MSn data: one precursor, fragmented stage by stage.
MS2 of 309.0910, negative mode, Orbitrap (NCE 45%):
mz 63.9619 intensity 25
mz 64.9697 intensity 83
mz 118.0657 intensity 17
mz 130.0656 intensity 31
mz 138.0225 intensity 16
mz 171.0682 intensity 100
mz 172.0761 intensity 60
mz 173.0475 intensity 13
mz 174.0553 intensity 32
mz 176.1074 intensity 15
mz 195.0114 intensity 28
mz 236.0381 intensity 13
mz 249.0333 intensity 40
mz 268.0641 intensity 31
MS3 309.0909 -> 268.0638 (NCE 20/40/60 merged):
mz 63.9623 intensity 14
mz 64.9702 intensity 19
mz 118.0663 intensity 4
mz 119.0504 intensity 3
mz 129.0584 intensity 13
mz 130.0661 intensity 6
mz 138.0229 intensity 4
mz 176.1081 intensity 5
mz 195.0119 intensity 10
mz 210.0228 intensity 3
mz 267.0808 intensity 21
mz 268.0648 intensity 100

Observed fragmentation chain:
C14H17N2O4S- -(C2H3N)-> C12H14NO4S-
Give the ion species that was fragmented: [M-H]-. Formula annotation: C14H18N2O4S. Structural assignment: COCCNS(=O)(=O)c1ccc(-c2c(C)noc2C)cc1. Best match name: 4-(3,5-DIMETHYL-1,2-OXAZOL-4-YL)-N-(2-METHOXYETHYL)BENZENE-1-SULFONAMIDE.
